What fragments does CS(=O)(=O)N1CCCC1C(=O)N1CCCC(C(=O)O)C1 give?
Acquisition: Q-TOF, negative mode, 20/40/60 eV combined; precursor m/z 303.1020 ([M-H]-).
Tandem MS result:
    x 63.9631 | height 6 | annotation O2S-
    x 78.9864 | height 45 | annotation CH3O2S-
    x 179.1187 | height 13 | annotation C10H15N2O-
    x 181.1343 | height 29 | annotation C10H17N2O-
    x 223.1099 | height 16 | annotation C11H15N2O3-
    x 225.1248 | height 80 | annotation C11H17N2O3-
    x 259.1134 | height 8 | annotation C11H19N2O3S-
    x 303.1026 | height 100 | annotation C12H19N2O5S-
